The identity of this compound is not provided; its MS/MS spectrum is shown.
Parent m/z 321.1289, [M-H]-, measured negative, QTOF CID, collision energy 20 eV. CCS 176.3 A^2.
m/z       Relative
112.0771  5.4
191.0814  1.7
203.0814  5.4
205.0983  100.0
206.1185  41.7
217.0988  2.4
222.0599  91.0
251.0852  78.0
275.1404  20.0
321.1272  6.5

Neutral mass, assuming [M-H]-: 321.1289 + 1.0073 = 322.1362 Da.
44 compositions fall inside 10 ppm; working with C16H22N2O3S (+3.3 ppm; RDBE 7).
Key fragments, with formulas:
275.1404 C15H19N2O3-, loss of CH2S
251.0852 C12H15N2O2S-, loss of C4H6O
222.0599 C11H12NO2S-, loss of C5H9NO
205.0983 C11H13N2O2-, loss of C5H8OS
203.0814 C11H11N2O2-, loss of C5H10OS
112.0771 C6H10NO-, loss of C10H11NO2S
Substructures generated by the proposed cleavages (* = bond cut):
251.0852 *N1CSCC1C(=O)NCc1cccc(OC)c1
222.0599 *SCC(*)C(=O)NCc1cccc(OC)c1
Compound: 3-butanoyl-N-[(3-methoxyphenyl)methyl]-1,3-thiazolidine-4-carboxamide. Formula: C16H22N2O3S. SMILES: CCCC(=O)N1CSCC1C(=O)NCc1cccc(OC)c1.
Without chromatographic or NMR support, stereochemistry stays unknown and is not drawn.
